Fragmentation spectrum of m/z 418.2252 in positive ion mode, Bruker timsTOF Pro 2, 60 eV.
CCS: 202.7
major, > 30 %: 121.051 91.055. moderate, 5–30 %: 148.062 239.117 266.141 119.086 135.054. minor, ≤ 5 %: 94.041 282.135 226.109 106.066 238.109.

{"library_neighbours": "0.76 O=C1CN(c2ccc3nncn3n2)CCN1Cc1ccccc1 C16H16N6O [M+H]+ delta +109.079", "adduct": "[M+H]+", "neutral_mass": "417.2165", "candidate_formulas": "C15H34Cl2FN7O (-1.6 ppm), C24H27N5O2 (+3.5 ppm), C15H37Cl2N7S (-6.9 ppm), C18H32FN5O3S (-7.3 ppm), C20H36ClN3O2S (-9.0 ppm); 83 CHNOPSFCl formulas within 10 ppm", "formula": "C24H27N5O2", "smiles": "N(Cc1ccccc1)c1ncnc2c1ncn2CC(O)COc1c(C)ccc(C)c1C", "name": "1-[6-(benzylamino)-9H-purin-9-yl]-3-(2,3,6-trimethylphenoxy)propan-2-ol"}
